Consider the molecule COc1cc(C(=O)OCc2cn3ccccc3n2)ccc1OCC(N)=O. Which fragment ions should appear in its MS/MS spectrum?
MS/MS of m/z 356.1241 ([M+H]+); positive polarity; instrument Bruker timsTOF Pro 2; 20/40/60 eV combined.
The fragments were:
Big peaks [> 30 %]: m/z 131.061 [C8H7N2+]
Mid-size peaks [5–30 %]: m/z 105.045, 151.040 [C8H7O3+], 356.126 [C18H18N3O5+]
Small peaks [≤ 5 %]: m/z 78.034, 208.061 [C10H10NO4+]
